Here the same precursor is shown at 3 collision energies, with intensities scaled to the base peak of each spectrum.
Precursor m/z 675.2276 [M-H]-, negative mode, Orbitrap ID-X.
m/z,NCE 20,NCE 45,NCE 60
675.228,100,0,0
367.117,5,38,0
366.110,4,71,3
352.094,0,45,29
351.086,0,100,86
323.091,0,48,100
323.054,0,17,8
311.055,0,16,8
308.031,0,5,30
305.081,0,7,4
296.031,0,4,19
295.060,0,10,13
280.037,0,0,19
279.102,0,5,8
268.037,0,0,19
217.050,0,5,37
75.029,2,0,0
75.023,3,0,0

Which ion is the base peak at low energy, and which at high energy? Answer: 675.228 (C33H39O15-) and 323.091 (C19H15O5-), respectively.
Formula: C33H40O15
Name: Sagittatoside A
Smiles: COc1ccc(-c2oc3c(CC=C(C)C)c(O)cc(O)c3c(=O)c2OC2OC(C)C(O)C(O)C2OC2OC(CO)C(O)C(O)C2O)cc1
Main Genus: Epimedium
